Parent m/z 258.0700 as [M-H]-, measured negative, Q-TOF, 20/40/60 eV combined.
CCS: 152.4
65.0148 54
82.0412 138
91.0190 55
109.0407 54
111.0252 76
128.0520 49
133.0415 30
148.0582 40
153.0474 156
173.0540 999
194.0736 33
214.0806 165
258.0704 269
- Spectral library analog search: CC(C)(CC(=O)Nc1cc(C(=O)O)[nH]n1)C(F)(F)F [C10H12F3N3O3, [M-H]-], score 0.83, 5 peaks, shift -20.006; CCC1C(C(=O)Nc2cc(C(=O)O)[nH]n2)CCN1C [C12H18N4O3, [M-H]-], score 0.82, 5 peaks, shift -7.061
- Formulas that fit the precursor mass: C10H11F2N3O3 (+1.7 ppm), C8H16F2NO4P (-4.7 ppm), C5H12ClF2N7O (+5.0 ppm), C10H14ClF4N (+8.4 ppm); 24 CHNOPSFCl formulas within 10 ppm
- Best-fit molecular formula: C10H11F2N3O3
- Top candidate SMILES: O=C(CC1CC(F)(F)C1)Nc1cc(C(=O)O)[nH]n1
